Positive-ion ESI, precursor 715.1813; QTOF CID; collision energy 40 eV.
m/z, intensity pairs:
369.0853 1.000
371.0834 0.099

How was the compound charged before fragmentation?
[2M+Na]+
Chemical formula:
C15H17F3N2O2S
